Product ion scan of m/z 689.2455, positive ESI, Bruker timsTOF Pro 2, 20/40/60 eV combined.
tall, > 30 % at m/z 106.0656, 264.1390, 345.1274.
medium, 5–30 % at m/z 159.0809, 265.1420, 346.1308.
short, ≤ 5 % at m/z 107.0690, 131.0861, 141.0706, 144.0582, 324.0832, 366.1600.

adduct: [2M+H]+
formula: C18H20N2O3S
precursor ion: C36H41N4O6S2+
smiles: Cc1cccc(C2CC2C(=O)Nc2ccc(CS(N)(=O)=O)cc2)c1
name: 2-(3-methylphenyl)-N-[4-(sulfamoylmethyl)phenyl]cyclopropane-1-carboxamide
